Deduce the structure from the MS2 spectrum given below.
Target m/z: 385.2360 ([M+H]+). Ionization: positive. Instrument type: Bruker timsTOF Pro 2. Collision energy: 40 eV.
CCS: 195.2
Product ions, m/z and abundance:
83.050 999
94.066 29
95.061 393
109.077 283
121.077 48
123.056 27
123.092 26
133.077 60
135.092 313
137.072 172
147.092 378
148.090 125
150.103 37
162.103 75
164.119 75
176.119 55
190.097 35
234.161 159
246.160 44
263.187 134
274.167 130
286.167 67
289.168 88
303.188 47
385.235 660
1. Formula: C20H28N6O2
2. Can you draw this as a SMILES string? Cc1cnn(CC(=O)N2CC(CNC(=O)C3(C)CC3)C(c3cncn3C)C2)c1
